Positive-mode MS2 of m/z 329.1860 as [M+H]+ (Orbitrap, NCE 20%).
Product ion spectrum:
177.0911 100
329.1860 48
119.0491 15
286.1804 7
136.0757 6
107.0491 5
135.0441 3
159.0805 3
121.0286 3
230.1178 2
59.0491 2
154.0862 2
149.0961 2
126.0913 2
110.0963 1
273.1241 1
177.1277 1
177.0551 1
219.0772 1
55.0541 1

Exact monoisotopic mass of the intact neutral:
328.1787
Formula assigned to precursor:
C19H25N2O3+
Label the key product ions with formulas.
177.0911 C11H13O2+, 136.0757 C8H10NO+, 119.0491 C8H7O+
Can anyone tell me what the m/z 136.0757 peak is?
C8H10NO+
Loss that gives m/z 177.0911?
C8H12N2O
Predicted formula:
C19H24N2O3
IHD?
9
Annotated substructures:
amide, benzene ring
Predicted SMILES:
CCCCOc1ccccc1C(=O)Nc1onc2c1CC(C)CC2
